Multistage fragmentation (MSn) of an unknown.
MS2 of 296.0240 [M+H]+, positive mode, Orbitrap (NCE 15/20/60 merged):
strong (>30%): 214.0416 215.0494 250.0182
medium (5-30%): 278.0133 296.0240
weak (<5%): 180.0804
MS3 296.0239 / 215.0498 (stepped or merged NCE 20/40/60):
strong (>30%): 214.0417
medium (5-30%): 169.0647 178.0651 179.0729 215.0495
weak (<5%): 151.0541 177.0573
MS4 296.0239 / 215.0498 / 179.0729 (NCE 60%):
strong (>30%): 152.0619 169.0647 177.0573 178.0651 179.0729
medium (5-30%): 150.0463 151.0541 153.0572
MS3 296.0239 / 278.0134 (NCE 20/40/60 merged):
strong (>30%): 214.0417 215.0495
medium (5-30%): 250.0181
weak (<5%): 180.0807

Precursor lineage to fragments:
C14H12Cl2NO2+, minus CH2ClO2 gives C13H10ClN+, minus ClH gives C13H9N+
C14H12Cl2NO2+, minus H2O gives C14H10Cl2NO+
formula	C14H11Cl2NO2
class	Halobenzenes
name	diclofenac
smiles	c1(Nc2c(Cl)cccc2Cl)ccccc1CC(=O)O
